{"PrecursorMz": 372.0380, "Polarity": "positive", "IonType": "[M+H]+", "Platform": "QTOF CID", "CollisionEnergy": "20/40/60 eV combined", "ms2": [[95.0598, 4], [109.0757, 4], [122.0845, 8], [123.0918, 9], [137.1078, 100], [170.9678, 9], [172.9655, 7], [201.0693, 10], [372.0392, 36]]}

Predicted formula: C14H18BrN3O2S. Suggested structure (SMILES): CCc1nn(C)c(CC)c1S(=O)(=O)Nc1ccc(Br)cc1.
